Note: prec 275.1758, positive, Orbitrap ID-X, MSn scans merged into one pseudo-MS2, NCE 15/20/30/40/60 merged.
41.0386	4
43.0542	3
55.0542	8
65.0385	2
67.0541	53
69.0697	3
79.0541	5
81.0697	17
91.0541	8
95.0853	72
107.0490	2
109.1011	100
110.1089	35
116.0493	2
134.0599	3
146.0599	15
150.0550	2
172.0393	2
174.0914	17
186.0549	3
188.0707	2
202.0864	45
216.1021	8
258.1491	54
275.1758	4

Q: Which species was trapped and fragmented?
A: [M+H]+
Q: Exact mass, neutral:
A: 274.1681
Q: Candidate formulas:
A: C9H22N8S (-1.1 ppm), C16H22N2O2 (+1.4 ppm), C13H23FN2O3 (-2.7 ppm), C14H27O3P (-4.6 ppm); 5 CHNOPSFCl formulas within 5 ppm
Q: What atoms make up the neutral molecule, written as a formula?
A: C16H22N2O2
Q: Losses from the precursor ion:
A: H3N (ammonia) to 258.1491
Q: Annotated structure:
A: COc1cc(OC2C(C)(C)C(N)C2(C)C)ccc1C#N
